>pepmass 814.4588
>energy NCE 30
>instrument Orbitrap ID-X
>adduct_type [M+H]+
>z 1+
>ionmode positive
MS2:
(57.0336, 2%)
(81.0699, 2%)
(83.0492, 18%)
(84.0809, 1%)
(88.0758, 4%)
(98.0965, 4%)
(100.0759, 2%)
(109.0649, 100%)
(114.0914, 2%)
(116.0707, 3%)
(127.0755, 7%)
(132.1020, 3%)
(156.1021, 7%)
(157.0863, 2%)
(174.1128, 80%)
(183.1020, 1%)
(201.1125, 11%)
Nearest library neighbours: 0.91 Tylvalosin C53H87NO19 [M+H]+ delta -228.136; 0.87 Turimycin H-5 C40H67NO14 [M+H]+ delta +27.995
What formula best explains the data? C41H67NO15
Fragmentation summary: 174.1128 C8H16NO3+, 109.0649 C7H9O+, 83.0492 C5H7O+
What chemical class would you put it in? Organic oxygen compounds > Organooxygen compounds > Carbohydrates and carbohydrate conjugates
Pathway, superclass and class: Polyketides / Macrolides / Erythromycins
What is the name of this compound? Midecamycin
Deduced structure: CCC(=O)OC1CC(=O)OC(C)CC=CC=CC(O)C(C)CC(CC=O)C(OC2OC(C)C(OC3CC(C)(O)C(OC(=O)CC)C(C)O3)C(N(C)C)C2O)C1OC
Family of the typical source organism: Streptomycetaceae
